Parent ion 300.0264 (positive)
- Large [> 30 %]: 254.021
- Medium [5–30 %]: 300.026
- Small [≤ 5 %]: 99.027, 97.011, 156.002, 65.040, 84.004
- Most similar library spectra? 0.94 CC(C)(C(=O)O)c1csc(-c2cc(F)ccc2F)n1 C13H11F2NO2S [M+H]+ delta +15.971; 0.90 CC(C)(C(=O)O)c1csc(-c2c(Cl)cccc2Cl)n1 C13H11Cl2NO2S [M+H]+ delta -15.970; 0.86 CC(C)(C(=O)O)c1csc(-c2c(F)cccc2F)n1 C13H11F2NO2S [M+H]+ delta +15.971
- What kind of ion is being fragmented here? [M+H]+
- Neutral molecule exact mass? 299.0183
- What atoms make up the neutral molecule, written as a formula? C13H11ClFNO2S
- What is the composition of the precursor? C13H12ClFNO2S+
- What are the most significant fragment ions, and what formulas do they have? 254.021 C12H10ClFNS+
- Connectivity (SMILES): CC(C)(C(=O)O)c1csc(-c2c(F)cccc2Cl)n1
- Give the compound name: 2-[2-(2-chloro-6-fluorophenyl)-1,3-thiazol-4-yl]-2-methylpropanoic acid
- Instrument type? Bruker timsTOF Pro 2
- Collision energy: 20/40/60 eV combined
- CCS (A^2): 157.9
